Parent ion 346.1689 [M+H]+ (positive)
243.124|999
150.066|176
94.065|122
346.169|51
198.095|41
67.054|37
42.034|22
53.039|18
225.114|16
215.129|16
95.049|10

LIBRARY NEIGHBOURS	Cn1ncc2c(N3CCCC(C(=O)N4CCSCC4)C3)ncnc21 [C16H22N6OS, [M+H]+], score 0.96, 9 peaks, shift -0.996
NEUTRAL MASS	345.1623
FORMULA	C17H23N5OS
FRAGMENTS	243.124 C13H15N4O+, 198.095 C10H16NOS+, 94.065 C6H8N+, 67.054 C5H7+
RDBE	9
SMILES	C1C(C(=O)N2CCSCC2)CCCN1c1nc2cccnc2n1C
INSTRUMENT	Orbitrap ID-X
COLLISION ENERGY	45% (normalized)
